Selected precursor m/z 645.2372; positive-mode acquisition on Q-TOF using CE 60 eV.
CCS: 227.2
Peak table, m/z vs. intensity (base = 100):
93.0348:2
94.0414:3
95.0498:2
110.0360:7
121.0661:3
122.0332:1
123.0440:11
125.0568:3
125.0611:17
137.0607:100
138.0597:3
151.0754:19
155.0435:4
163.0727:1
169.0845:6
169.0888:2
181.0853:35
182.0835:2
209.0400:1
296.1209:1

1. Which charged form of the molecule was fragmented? [2M+H]+
2. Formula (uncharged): C13H17F3N2O4
3. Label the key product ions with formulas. 181.0853 C10H13O3+; 155.0435 C4H6F3N2O+; 151.0754 C9H11O2+; 123.0440 C7H7O2+
4. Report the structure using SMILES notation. COc1cc(CNC(=O)NCC(F)(F)F)ccc1OCCO
